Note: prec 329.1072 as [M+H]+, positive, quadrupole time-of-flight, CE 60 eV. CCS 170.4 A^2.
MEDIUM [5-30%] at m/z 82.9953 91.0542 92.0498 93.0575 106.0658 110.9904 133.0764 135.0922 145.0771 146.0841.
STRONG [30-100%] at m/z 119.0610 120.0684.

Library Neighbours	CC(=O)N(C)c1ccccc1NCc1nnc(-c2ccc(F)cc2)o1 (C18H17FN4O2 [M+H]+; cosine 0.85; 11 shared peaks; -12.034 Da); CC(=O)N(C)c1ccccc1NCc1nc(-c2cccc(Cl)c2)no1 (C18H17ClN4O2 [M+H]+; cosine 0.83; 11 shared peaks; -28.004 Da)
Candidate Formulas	C16H16N4O2S (+1.6 ppm), C9H19ClFN6O2P (+6.0 ppm), C11H22FN2O4PS (-6.9 ppm); 72 CHNOPSFCl formulas within 10 ppm
Formula	C16H16N4O2S
Groups	amide, aniline nitrogen, benzene ring, thiophene
Smiles	CC(=O)N(C)c1ccccc1NCc1noc(-c2ccsc2)n1
